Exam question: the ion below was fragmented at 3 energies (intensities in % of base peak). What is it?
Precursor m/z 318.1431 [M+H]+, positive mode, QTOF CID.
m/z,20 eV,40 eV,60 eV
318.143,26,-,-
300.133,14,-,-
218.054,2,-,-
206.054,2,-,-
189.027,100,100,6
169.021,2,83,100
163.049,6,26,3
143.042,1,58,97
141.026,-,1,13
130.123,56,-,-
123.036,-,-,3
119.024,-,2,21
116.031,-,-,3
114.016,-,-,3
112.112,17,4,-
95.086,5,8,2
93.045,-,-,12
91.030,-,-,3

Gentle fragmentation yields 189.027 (C7H4F3N2O+) as the main ion, while stronger fragmentation makes 169.021 (C7H3F2N2O+) the main ion.
1. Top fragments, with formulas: 300.133 C14H17F3N3O+; 189.027 C7H4F3N2O+; 169.021 C7H3F2N2O+; 163.049 C6H6F3N2+; 143.042 C6H5F2N2+; 141.026 C6H3F2N2+; 130.123 C7H16NO+; 119.024 C6H3N2O+
2. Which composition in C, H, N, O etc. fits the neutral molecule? C14H18F3N3O2
3. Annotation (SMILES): O=C(NCC1CCCCC1O)Nc1ccc(C(F)(F)F)nc1
